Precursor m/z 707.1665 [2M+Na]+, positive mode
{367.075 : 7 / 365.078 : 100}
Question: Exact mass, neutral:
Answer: 342.0884
Question: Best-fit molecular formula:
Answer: C17H15ClN4O2
Question: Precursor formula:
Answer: C34H30Cl2N8NaO4+
Question: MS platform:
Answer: Bruker timsTOF Pro 2
Question: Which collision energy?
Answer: stepped 20/40/60 eV
Question: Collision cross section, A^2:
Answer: 262.9
